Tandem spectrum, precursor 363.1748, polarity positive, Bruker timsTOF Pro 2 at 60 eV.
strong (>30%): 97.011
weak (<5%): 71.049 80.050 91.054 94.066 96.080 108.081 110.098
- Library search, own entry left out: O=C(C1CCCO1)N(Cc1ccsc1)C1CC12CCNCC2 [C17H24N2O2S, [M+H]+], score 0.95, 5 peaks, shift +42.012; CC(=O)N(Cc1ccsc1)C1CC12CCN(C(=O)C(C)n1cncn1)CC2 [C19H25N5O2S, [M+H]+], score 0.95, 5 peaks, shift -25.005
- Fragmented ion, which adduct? [M+H]+
- Enter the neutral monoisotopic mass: 362.1664
- Formula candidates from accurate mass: C10H27ClN6O6 (-1.5 ppm), C19H26N2O3S (+3.1 ppm), C11H22F4N6O3 (-3.9 ppm), C11H23ClN10O2 (-5.2 ppm), C14H26F4N2O2S (+6.7 ppm); 71 CHNOPSFCl formulas within 10 ppm
- Give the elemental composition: C19H26N2O3S
- Putative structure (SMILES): C12(CCN(C(=O)C3CCCO3)CC1)CC2N(Cc1ccsc1)C(C)=O
